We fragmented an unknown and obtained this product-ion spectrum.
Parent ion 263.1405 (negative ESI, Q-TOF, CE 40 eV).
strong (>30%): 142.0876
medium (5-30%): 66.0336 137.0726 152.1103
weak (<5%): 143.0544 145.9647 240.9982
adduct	[M-H]-
formula	C14H20N2O3
name	2-{1-[3-(1H-pyrrol-1-yl)propanoyl]piperidin-2-yl}acetic acid
smiles	C(C(=O)O)C1CCCCN1C(=O)CCn1cccc1
